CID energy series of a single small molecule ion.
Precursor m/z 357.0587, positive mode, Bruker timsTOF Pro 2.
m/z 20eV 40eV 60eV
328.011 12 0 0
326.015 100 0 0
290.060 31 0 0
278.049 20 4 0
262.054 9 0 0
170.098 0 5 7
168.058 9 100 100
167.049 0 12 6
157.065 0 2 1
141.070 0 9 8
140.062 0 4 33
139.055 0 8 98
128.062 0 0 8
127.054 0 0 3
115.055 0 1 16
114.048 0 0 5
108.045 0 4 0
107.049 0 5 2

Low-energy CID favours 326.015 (C13H12NO5S2+), whereas high-energy CID favours 168.058 (C12H8O+).
{"adduct": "[M+H]+", "fragments": "326.015 C13H12NO5S2+, 168.058 C12H8O+, 167.049 C12H7O+, 140.062 C11H8+, 139.055 C11H7+", "formula": "C14H16N2O5S2", "smiles": "CNS(=O)(=O)c1ccc(Oc2ccc(S(=O)(=O)NC)cc2)cc1"}
